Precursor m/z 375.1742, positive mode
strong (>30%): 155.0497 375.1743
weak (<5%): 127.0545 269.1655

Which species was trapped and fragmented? [M+H]+. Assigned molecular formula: C20H26N2O3S. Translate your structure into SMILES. CC(C)S(=O)(=O)NCC1CCCN(C(=O)c2cccc3ccccc23)C1. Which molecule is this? N-{[1-(naphthalene-1-carbonyl)piperidin-3-yl]methyl}propane-2-sulfonamide. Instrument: Bruker timsTOF Pro 2. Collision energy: 20 eV. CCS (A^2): 186.8.
